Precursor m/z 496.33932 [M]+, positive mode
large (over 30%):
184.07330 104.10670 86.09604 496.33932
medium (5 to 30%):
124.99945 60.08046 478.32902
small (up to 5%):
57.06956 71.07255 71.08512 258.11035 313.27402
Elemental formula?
C24H51NO7P+
For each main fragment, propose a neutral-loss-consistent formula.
184.07330 C5H15NO4P+; 124.99945 C2H6O4P+; 104.10670 C5H14NO+; 86.09604 C5H12N+; 60.08046 C3H10N+
Which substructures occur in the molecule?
ester; alcohol; quaternary ammonium; phosphate; long alkyl chain
Structure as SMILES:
C(CCCC)CCCCCCCCCCC(=O)OCC(O)COP(=O)(O)OCC[N+](C)(C)C
Instrument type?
Orbitrap ID-X
Collision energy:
merged NCE 20/30/60
